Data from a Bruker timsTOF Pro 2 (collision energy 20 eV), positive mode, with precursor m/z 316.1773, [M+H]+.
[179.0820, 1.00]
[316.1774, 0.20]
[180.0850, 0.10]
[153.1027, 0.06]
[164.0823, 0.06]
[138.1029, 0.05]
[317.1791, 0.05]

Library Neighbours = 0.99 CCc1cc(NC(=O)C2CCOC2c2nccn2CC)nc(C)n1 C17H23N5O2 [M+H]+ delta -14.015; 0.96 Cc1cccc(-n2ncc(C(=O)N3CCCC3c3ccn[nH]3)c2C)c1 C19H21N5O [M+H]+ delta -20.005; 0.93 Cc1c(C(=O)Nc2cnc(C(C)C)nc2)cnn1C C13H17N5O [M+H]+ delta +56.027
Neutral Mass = 315.1695
Candidate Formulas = C11H24F3N5S (-1.4 ppm), C16H21N5O2 (+1.6 ppm), C14H26N3O3P (-3.7 ppm), C10H23F2N5O4 (-5.7 ppm), C9H26FN7S2 (+8.0 ppm); 24 CHNOPSFCl formulas within 10 ppm
Formula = C16H21N5O2
Fragments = 179.0820 C9H11N2O2+; 164.0823 C8H10N3O+; 153.1027 C8H13N2O+; 138.1029 C7H12N3+
Smiles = CCc1cc(NC(=O)C2CCOC2c2nccn2C)nc(C)n1
